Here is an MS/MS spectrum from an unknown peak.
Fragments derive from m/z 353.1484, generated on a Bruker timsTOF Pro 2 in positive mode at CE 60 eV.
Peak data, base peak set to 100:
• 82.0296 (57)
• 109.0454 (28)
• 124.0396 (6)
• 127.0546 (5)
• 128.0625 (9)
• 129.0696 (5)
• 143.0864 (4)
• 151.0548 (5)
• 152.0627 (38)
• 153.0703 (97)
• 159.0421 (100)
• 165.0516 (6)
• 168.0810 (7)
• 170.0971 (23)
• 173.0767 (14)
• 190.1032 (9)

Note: [M+H]+ assumed; M = 353.1484 - 1.0073 = 352.1411 Da.
Accurate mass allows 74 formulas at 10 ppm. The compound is C18H19F3N2O2 (+3.6 ppm, 9 rings plus double bonds).
Explaining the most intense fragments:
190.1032 C12H13FN+, loss of C6H7F2NO2
173.0767 C12H10F+, loss of C6H10F2N2O2
168.0810 C12H10N+, loss of C6H10F3NO2
159.0421 C8H6F3+, loss of C10H14N2O2
128.0625 C10H8+, loss of C8H12F3N2O2
124.0396 C6H6NO2+, loss of C12H14F3N
109.0454 C7H6F+, loss of C11H14F2N2O2
Fragment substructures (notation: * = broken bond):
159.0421 *C(*)c1ccccc1C(F)(F)F
124.0396 *C(=O)c1c(C)noc1C
Output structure Cc1noc(C)c1C(=O)NC1CCCC1c1ccccc1C(F)(F)F, formula C18H19F3N2O2.
